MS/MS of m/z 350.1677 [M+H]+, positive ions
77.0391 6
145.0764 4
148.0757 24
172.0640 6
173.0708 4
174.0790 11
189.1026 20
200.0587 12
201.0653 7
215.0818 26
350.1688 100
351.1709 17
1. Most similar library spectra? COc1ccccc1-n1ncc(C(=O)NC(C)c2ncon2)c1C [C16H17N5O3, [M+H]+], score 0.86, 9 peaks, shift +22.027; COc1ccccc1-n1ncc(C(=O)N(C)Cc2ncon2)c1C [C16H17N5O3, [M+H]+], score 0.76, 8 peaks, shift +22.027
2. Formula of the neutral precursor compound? C18H21F2N3O2
3. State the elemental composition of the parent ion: C18H22F2N3O2+
4. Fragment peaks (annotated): 215.0818 C12H11N2O2+, 201.0653 C11H9N2O2+, 200.0587 C11H8N2O2+, 189.1026 C11H13N2O+, 174.0790 C10H10N2O+, 173.0708 C10H9N2O+, 145.0764 C9H9N2+, 77.0391 C6H5+
5. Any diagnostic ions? 77.0391 = phenyl
6. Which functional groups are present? amide; methoxy; benzene ring; pyrazole
7. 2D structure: COc1ccccc1-n1ncc(C(=O)NCC2CCCC2(F)F)c1C
8. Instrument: Bruker timsTOF Pro 2
9. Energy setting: 20/40/60 eV combined
10. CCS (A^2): 185.4
